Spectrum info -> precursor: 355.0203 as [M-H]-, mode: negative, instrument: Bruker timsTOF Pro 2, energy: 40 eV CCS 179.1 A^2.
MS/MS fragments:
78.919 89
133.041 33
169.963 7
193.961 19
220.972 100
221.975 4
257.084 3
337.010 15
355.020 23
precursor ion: C16H12BrN4O-
formula: C16H13BrN4O
rdbe: 12
smiles: Cc1ncccc1NC(=O)c1ccc(-n2cc(Br)cn2)cc1
name: 4-(4-bromo-1H-pyrazol-1-yl)-N-(2-methylpyridin-3-yl)benzamide
